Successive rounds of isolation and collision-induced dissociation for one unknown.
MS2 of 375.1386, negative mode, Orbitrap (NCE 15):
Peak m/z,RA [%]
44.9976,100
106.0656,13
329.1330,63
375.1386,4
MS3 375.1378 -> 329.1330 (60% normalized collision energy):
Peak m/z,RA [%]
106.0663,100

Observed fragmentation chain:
C19H23N2O4S- -(CH2O2)-> C18H21N2O2S-
Question: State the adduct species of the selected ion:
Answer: [M+HCOO]-
Question: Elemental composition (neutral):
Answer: C18H22N2O2S
Question: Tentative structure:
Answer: Cc1ccccc1NC(=O)NCC1(c2cccs2)CCOCC1
